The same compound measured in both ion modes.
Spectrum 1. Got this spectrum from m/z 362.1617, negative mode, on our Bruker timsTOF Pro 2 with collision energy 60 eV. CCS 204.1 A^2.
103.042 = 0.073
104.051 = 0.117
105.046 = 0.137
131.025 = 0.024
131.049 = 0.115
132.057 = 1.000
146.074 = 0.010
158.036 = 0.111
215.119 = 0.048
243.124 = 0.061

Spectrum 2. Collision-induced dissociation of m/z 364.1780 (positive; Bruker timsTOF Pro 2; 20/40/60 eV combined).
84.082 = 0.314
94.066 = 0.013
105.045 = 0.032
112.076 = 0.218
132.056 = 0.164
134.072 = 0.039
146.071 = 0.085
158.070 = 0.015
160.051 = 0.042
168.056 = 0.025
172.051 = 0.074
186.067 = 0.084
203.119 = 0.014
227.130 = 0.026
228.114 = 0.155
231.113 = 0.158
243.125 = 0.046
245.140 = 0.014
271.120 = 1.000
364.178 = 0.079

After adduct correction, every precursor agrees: 363.1690 from 362.1617 as [M-H]-, 363.1707 from 364.1780 as [M+H]+.
Q: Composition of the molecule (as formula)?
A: C20H21N5O2
Q: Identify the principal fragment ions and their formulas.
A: from the [M+H]+ precursor, 271.120 C14H15N4O2+, 231.113 C13H15N2O2+, 132.056 C7H6N3+, 112.076 C6H10NO+, 84.082 C5H10N+
Q: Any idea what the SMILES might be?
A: O=C(Nc1ccc2[nH]ncc2c1)C1CCCN(C(=O)Nc2ccccc2)C1
Q: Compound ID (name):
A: N3-(1H-indazol-5-yl)-N1-phenylpiperidine-1,3-dicarboxamide
